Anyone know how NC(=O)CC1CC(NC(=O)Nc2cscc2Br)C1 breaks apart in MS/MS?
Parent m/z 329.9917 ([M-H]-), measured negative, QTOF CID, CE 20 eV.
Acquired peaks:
{"mz": [78.917, 110.062, 153.066, 175.919, 329.990], "I": [9, 7, 100, 88, 18], "ion": ["Br-", "C6H8NO-", "C7H9N2O2-", "", "C11H13BrN3O2S-"]}
Ion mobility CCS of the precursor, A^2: 167.1
